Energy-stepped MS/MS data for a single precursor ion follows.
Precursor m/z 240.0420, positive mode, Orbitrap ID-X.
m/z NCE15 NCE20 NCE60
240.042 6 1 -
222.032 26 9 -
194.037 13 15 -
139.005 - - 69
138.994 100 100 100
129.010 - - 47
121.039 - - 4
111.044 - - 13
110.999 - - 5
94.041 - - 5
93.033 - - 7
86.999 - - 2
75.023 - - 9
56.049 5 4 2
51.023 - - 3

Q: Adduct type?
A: [M+H]+
Q: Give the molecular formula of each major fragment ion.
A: 222.032 C11H9ClNO2+; 194.037 C10H9ClNO+; 139.005 C9HNO+; 138.994 C7H4ClO+
Q: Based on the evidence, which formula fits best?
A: C11H10ClNO3
Q: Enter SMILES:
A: O=C(NC1(C(=O)O)CC1)c1ccccc1Cl
